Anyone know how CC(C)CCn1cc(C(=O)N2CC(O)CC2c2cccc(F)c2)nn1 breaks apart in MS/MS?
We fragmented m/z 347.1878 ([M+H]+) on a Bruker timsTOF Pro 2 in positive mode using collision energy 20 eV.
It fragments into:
- high (>30%): 225.1354 [C10H17N4O2+]; 329.1780 [C18H22FN4O+]
- mid (5-30%): 140.1082; 147.0613 [C10H8F+]; 166.0983; 183.1252; 204.0826; 234.1297; 301.1716; 347.1883 [C18H24FN4O2+]
- low (<5%): 99.0566; 169.1339; 184.1087; 216.0831; 231.0931; 273.1770
